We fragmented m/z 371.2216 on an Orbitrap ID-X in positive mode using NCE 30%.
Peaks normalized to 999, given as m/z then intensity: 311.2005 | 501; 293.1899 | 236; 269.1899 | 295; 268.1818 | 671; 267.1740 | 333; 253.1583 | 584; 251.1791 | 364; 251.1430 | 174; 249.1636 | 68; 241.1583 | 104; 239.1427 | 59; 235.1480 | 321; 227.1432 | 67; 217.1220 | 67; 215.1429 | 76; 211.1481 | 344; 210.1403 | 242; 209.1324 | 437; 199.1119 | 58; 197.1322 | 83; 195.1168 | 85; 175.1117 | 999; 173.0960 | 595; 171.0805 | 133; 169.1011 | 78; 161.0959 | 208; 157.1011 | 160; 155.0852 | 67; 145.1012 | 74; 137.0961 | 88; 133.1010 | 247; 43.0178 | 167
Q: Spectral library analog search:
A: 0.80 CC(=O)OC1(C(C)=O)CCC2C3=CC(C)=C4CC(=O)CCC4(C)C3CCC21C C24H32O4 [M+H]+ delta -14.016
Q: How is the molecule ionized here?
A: [M+H]+
Q: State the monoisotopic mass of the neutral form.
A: 370.2144
Q: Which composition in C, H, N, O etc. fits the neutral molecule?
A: C23H30O4
Q: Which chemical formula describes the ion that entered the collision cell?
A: C23H31O4+
Q: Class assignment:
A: Steroids and steroid derivatives / Pregnane steroids
Q: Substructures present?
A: ester; ketone; steroid-type tetracycle
Q: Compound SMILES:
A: CC(=O)OC1(C(C)=O)CCC2C3C=C(C)C4=CC(=O)CCC4C3CCC21C
Q: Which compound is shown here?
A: Nomegestrol acetate
